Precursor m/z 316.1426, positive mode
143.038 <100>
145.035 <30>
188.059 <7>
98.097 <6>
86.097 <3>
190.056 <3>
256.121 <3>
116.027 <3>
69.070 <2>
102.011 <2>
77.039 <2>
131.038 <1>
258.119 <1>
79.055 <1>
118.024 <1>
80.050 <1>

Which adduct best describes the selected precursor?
[M+H]+
Candidate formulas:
C14H22ClN3O3 (+1.1 ppm), C13H27Cl2NO3 (-4.7 ppm), C12H26FNO3S2 (+4.8 ppm); 36 CHNOPSFCl formulas within 10 ppm
Which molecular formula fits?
C14H22ClN3O3
Can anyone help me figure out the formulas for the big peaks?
188.059 C7H11ClN3O+, 143.038 C6H8ClN2+, 98.097 C6H12N+, 86.097 C5H12N+
Substructure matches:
ester, amide, methoxy, pyrazole, aryl chloride
Canonical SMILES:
C(NC(=O)Cn1nc(C)c(Cl)c1C)(C(=O)OC)C(C)(C)C
MS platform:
Bruker timsTOF Pro 2
Energy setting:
40 eV
CCS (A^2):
176.6
